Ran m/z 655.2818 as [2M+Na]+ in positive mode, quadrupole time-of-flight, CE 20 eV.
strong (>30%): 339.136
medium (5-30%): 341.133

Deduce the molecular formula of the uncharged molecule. C14H24N2O4S
